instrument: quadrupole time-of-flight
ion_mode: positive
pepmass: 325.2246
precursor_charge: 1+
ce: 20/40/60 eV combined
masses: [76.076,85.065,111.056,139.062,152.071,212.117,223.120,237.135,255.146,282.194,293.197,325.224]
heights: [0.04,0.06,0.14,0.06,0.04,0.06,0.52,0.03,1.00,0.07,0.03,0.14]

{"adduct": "[M+H]+", "neutral_mass": "324.2161", "precursor_ion": "C16H29N4O3+", "fragments": "293.197 C15H25N4O2+, 255.146 C11H19N4O3+, 223.120 C10H15N4O2+, 139.062 C5H7N4O+, 85.065 C5H9O+, 76.076 C3H10NO+", "neutral_losses": "CH4O (methanol) to 293.197", "formula": "C16H28N4O3", "rdbe": "5", "groups": "amide, methoxy", "smiles": "CCC(CC)N(CCOC)C(=O)c1cn(C2CCOCC2)nn1"}
